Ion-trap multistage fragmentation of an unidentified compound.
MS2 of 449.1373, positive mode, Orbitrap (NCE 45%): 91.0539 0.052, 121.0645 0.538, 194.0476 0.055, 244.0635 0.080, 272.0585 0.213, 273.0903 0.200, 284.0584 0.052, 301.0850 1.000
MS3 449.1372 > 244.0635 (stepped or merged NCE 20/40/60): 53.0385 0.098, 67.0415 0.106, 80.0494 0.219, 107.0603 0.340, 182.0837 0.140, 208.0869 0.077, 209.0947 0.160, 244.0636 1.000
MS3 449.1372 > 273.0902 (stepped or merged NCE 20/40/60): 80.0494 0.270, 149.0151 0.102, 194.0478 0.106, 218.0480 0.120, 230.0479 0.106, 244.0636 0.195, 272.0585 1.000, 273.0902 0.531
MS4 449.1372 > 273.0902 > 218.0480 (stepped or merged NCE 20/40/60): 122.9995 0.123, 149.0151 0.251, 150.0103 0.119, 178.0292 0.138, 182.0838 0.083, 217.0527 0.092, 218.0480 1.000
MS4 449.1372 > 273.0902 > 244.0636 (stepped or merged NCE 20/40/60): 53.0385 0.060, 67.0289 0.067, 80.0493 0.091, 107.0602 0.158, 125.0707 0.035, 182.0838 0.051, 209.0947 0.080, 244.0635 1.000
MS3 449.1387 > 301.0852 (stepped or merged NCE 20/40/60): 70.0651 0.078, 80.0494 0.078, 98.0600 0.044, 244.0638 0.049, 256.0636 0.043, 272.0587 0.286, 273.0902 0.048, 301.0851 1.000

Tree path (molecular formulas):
C24H22ClN4O3+ -(C11H11NO3)-> C13H11ClN3+
C24H22ClN4O3+ -(C10H8O3)-> C14H14ClN4+ -(C3H5N)-> C11H9ClN3+
C24H22ClN4O3+ -(C10H8O3)-> C14H14ClN4+ -(CH3N)-> C13H11ClN3+
C24H22ClN4O3+ -(C9H8O2)-> C15H14ClN4O+
1. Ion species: [M+H]+
2. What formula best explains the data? C24H21ClN4O3
3. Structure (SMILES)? COc1ccccc1CC(=O)N1CCc2c(nc3cc(-c4ccccc4Cl)[nH]n3c2=O)C1
